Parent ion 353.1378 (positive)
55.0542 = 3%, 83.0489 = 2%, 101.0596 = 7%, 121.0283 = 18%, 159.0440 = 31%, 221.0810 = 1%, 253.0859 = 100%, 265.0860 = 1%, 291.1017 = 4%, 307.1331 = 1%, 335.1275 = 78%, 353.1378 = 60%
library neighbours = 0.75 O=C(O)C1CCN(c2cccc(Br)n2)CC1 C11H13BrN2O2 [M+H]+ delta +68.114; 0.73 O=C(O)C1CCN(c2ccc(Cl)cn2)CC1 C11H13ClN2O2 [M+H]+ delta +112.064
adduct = [M+H]+
candidate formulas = C13H24N2O7S (+0.3 ppm), C21H20O5 (-1.6 ppm), C12H25ClF3N2O2P (+3.1 ppm), C12H19F3N6OS (+3.4 ppm); 42 CHNOPSFCl formulas within 5 ppm
formula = C21H20O5
groups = carboxylic acid; ketone; benzene ring; alkyne
smiles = C#CCOc1ccc(C(=O)c2ccc(OCCCCC(=O)O)cc2)cc1
instrument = Orbitrap ID-X
collision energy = NCE 20%
